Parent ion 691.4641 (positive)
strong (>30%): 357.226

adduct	[2M+Na]+
formula	C18H30N4O2
precursor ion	C36H60N8NaO4+
fragments	357.226 C18H30N4NaO2+
instrument	Bruker timsTOF Pro 2
collision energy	40 eV
ccs	266.9
